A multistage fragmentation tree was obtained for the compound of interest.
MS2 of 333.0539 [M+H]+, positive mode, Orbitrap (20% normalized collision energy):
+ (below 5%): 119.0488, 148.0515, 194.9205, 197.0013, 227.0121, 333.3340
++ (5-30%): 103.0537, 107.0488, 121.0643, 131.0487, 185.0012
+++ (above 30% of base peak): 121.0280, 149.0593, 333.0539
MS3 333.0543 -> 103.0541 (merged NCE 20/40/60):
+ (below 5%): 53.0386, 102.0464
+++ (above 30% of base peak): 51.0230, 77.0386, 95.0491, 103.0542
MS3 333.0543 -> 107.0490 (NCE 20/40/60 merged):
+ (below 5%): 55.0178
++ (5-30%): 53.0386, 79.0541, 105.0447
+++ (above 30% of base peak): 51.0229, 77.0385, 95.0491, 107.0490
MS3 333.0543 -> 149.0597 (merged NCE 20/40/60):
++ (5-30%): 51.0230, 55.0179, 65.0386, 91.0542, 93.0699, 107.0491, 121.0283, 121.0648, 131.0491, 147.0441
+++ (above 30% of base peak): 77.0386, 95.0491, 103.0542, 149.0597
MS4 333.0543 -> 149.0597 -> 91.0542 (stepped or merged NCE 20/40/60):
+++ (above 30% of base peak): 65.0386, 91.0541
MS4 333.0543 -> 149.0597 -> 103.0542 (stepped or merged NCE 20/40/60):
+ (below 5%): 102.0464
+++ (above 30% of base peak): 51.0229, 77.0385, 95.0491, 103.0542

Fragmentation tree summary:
C15H13N2O5S+ -(C7H6N2O5S)-> C8H7+
C15H13N2O5S+ -(C8H6N2O4S)-> C7H7O+
C15H13N2O5S+ -(C6H4N2O3S)-> C9H9O2+ -(C2H2O2)-> C7H7+
C15H13N2O5S+ -(C6H4N2O3S)-> C9H9O2+ -(CH2O2)-> C8H7+
1. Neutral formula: C15H12N2O5S
2. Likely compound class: Benzo-1,4-dioxanes
3. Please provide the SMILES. O=c1c2sccc2n(CC2COc3ccccc3O2)c(=O)n1O
